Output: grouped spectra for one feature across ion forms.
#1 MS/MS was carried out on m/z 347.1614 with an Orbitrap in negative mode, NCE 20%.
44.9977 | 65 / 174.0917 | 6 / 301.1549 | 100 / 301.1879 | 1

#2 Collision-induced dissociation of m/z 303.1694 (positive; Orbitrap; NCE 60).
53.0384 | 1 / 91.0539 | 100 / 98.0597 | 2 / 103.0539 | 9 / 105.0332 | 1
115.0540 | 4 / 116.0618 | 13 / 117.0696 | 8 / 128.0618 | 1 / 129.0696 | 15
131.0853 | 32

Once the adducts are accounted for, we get 302.1632 from 347.1614 as [M+HCOO]-; 302.1621 from 303.1694 as [M+H]+.
1. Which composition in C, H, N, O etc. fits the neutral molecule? C17H22N2O3
2. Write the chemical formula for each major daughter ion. from the [M+H]+ precursor, 131.0853 C10H11+, 129.0696 C10H9+, 116.0618 C9H8+, 103.0539 C8H7+, 91.0539 C7H7+
3. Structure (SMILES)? NC(=O)C1(O)CCN(C(=O)C2(Cc3ccccc3)CC2)CC1
